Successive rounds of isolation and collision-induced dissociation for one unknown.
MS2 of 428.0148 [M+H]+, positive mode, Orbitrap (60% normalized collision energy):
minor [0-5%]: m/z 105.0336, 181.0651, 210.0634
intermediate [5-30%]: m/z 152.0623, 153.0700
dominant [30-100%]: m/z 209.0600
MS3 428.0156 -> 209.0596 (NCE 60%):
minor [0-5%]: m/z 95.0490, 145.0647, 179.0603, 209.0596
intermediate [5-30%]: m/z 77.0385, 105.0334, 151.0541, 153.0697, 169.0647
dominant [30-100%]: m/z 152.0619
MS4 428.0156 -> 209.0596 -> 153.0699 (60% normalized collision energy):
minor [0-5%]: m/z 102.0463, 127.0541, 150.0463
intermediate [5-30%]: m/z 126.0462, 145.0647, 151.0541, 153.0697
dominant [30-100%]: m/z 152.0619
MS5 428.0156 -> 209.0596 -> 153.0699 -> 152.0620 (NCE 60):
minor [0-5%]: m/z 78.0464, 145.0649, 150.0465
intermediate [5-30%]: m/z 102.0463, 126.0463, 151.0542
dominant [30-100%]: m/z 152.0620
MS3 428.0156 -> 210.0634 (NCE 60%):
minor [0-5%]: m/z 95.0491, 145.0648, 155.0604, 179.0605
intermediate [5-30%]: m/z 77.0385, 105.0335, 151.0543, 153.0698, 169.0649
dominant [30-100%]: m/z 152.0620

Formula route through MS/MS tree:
C20H15INO2+ -(C6H6IN)-> C14H9O2+ -(C2O2)-> C12H9+ -(H)-> C12H8+
{"formula": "C20H14INO2", "smiles": "O=C1c2ccccc2C(O)(c2ccccc2)N1c1ccc(I)cc1"}
